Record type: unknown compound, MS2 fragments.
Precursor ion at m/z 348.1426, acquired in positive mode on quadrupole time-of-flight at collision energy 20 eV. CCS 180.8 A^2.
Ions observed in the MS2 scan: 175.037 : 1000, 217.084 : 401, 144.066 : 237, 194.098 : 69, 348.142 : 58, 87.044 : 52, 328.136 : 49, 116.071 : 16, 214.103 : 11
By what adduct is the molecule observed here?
[M+H]+
What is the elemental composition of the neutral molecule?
C16H20F3NO4
Give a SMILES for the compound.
CC(C)Oc1ccc(CNC(=O)C2COCCO2)c(C(F)(F)F)c1
Name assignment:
N-{[4-(propan-2-yloxy)-2-(trifluoromethyl)phenyl]methyl}-1,4-dioxane-2-carboxamide
